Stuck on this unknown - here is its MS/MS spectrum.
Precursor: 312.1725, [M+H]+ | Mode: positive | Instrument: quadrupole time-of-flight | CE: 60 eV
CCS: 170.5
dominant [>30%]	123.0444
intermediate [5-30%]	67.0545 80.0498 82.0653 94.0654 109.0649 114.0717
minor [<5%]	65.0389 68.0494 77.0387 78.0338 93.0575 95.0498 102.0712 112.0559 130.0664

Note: [M+H]+ assumed; M = 312.1725 - 1.0073 = 311.1652 Da.
25 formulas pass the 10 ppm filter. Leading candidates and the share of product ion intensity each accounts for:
C8H22FN9OS +0.1 ppm, 97%
C15H22FN3O3 +2.3 ppm, 100%
C15H25N3O2S -4.9 ppm, 86%
C10H20F3N7O -9.4 ppm, 97%
C15H22FN3O3 and C10H20F3N7O tie on the fragments. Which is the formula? C15H22FN3O3 (+2.3 ppm, RDBE 6).
Product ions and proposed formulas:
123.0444 C7H7O2+, loss of C8H16FN3O
114.0717 C6H9FN+, loss of C9H14N2O3
102.0712 C5H9FN+, loss of C10H14N2O3
94.0654 C6H8N+, loss of C9H15FN2O3
82.0653 C5H8N+, loss of C10H15FN2O3
80.0498 C5H6N+, loss of C10H17FN2O3
67.0545 C5H7+, loss of C10H16FN3O3
The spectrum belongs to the C15H22FN3O3 compound Cc1cc(C)c(C(=O)N(C)CC2CC(F)CN2CC(N)=O)o1.
